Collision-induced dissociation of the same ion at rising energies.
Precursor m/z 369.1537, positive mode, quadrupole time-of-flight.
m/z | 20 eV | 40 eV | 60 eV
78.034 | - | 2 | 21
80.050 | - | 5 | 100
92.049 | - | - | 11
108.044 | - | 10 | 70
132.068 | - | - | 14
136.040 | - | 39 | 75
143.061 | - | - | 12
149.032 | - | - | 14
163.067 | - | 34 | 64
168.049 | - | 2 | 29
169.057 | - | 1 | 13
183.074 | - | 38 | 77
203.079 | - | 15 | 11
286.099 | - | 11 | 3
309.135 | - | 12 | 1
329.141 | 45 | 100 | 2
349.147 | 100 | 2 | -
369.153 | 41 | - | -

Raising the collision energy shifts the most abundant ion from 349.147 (C17H19F2N4O2+) to 80.050 (C5H6N+).
Q: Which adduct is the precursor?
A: [M+H]+
Q: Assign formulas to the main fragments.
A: 349.147 C17H19F2N4O2+, 329.141 C17H18FN4O2+, 309.135 C17H17N4O2+, 203.079 C9H10F3N2+, 169.057 C8H7F2N2+, 168.049 C8H6F2N2+, 163.067 C9H8FN2+, 149.032 C5H4F3N2+
Q: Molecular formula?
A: C17H19F3N4O2
Q: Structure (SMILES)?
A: CN(CC1CCc2nc(C(F)(F)F)cn2C1)C(=O)c1ccn(C)c(=O)c1
